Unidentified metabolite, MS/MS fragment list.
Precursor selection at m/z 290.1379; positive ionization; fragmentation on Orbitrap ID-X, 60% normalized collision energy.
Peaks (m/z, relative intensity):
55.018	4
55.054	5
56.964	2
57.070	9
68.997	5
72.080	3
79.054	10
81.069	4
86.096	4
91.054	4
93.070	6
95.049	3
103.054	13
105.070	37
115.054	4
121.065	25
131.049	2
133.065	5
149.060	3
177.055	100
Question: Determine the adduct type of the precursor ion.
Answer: [M+H]+
Question: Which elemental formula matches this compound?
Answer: C16H19NO4
Question: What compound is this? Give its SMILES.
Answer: Cc1cc(=O)oc2cc(OCC(=O)NCC(C)C)ccc12
